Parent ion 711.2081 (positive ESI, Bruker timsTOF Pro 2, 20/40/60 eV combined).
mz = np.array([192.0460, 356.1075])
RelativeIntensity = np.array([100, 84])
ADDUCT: [2M+H]+
FORMULA: C15H18FN3O4S
SMILES: CNS(=O)(=O)C1CCN(C(=O)c2cc3c(cc2F)NC(=O)CC3)C1
